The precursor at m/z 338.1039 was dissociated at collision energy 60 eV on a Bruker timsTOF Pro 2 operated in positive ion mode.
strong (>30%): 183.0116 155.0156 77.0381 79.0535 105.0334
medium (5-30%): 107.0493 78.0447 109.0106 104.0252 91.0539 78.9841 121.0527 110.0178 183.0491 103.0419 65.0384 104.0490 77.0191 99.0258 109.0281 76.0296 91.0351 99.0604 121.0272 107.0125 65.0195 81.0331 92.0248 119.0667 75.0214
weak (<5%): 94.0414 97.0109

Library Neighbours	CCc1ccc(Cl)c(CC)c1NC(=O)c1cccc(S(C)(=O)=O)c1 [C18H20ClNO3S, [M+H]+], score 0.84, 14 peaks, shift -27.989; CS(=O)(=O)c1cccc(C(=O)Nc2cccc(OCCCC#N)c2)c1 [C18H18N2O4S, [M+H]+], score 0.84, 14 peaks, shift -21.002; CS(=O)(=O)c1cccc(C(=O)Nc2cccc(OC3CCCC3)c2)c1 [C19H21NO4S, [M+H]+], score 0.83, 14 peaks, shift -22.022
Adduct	[M+H]+
Formula	C14H18F3NO3S
Fragments	183.0116 C8H7O3S+; 155.0156 C7H7O2S+; 109.0106 C6H5S+; 107.0493 C7H7O+; 105.0334 C7H5O+; 79.0535 C6H7+; 78.0447 C6H6+; 77.0381 C6H5+
Diagnostic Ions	105.0334 = benzoyl; 77.0381 = phenyl
Groups	amide; sulfone; benzene ring; trifluoromethyl
Smiles	CC(C)(C)C(NC(=O)c1cccc(S(C)(=O)=O)c1)C(F)(F)F
